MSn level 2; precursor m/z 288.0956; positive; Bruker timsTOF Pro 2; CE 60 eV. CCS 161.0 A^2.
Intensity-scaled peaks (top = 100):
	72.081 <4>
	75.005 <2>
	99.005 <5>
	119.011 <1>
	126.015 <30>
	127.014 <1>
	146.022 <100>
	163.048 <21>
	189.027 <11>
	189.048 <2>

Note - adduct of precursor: [M+H-NH3]+
Suggest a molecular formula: C12H15F3N4O2
Structure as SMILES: N(C(=O)NCC(C)(C)C(N)=O)c1cc(C(F)(F)F)ccn1
